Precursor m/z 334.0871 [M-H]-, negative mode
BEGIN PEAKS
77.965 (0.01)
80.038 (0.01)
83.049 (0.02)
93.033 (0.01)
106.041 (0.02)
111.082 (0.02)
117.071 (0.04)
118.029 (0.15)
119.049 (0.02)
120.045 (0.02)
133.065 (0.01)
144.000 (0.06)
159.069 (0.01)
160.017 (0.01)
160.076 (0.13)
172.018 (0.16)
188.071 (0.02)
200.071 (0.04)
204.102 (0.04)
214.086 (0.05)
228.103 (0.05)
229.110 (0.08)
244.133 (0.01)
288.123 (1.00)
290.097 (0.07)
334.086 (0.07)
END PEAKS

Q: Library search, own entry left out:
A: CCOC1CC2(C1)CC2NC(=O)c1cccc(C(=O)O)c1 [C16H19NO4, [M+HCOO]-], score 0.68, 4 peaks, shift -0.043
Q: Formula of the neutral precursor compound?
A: C15H17N3O4S
Q: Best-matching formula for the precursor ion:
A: C15H16N3O4S-
Q: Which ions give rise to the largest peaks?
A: 290.097 C14H16N3O2S-; 172.018 C5H6N3O2S-; 160.076 C10H10NO-; 144.000 C4H4N2O2S-; 117.071 C9H9-
Q: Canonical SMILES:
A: Cc1[nH]ncc1S(=O)(=O)N1CC(C(=O)O)C(c2ccccc2)C1
Q: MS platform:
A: Bruker timsTOF Pro 2
Q: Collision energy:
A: 20/40/60 eV combined
Q: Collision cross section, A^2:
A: 186.9
